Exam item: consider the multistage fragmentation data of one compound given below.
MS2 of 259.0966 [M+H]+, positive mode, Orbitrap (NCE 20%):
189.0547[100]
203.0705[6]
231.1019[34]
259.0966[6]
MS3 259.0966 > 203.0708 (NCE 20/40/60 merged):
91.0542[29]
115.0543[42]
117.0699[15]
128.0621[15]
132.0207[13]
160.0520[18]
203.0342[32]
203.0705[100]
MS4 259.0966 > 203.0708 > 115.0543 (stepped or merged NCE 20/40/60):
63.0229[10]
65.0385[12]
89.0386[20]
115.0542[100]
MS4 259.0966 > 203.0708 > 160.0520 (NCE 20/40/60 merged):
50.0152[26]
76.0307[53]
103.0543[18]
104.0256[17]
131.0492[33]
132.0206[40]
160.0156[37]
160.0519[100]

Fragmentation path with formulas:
C15H15O4+ -(C3H4O)-> C12H11O3+ -(C2H3O)-> C10H8O2+
Give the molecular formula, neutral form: C15H14O4
Is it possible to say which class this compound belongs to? Phenylpropanoids and polyketides > Coumarins and derivatives
SMILES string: COc1ccc2ccc(=O)oc2c1C(C=O)=C(C)C
Which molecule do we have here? Murralongin
